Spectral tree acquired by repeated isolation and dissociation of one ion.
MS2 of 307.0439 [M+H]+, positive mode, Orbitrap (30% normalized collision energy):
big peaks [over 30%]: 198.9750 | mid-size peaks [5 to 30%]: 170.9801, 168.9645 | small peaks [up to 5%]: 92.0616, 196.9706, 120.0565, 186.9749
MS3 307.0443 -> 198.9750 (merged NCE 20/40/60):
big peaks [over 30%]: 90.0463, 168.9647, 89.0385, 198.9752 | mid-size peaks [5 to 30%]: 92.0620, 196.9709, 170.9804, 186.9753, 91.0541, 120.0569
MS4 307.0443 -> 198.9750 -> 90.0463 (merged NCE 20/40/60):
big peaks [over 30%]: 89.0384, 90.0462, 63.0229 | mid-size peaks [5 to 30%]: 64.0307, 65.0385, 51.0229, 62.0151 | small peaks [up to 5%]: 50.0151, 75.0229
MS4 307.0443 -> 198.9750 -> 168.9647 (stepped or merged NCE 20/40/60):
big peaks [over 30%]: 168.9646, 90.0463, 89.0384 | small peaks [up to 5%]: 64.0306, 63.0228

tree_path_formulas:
C14H16BrN2O+ -(C6H8N2)-> C8H8BrO+ -(CH2BrO)-> C7H6+
C14H16BrN2O+ -(C6H8N2)-> C8H8BrO+ -(CH2O)-> C7H6Br+
Formula	C14H15BrN2O
Name	1-(5-bromo-2-methoxyphenyl)-N-(pyridin-4-ylmethyl)methanamine
Smiles	COc1ccc(Br)cc1CNCc1ccncc1
